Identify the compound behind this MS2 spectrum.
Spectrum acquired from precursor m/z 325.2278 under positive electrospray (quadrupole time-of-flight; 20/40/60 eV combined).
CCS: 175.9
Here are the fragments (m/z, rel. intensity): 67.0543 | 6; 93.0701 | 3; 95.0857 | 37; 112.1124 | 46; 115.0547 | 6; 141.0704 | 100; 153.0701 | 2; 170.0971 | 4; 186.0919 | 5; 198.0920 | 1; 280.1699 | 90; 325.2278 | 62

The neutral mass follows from [M+H]+ as 325.2278 - 1.0073 = 324.2205 Da.
Even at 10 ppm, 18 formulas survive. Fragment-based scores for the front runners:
C13H30ClFN6 +0.2 ppm, 47%
C21H28N2O +1.1 ppm, 100%
C11H26F2N8O +2.3 ppm, 64%
C16H28F4N2 +5.1 ppm, 59%
C14H25FN8 +5.9 ppm, 63%
Record: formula C21H28N2O; mass accuracy +1.1 ppm; RDBE 9; chosen by fragment support.
Which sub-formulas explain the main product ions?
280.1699 C19H22NO+, loss of dimethylamine or ethylamine (C2H7N)
186.0919 C12H12NO+, loss of C9H17N
170.0971 C12H12N+, loss of C9H17NO
141.0704 C11H9+, loss of C10H20N2O
112.1124 C7H14N+, loss of C14H15NO
95.0857 C7H11+, loss of C14H18N2O
67.0543 C5H7+, loss of C16H22N2O
Structural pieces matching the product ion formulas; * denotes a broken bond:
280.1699 *C1(CNC(=O)Cc2cccc3ccccc23)CCCCC1
186.0919 *NC(=O)Cc1cccc2ccccc12
141.0704 *Cc1cccc2ccccc12
95.0857 *CC1(*)CCCCC1
All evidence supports C21H28N2O with the connectivity CN(C)C1(CNC(=O)Cc2cccc3ccccc23)CCCCC1.
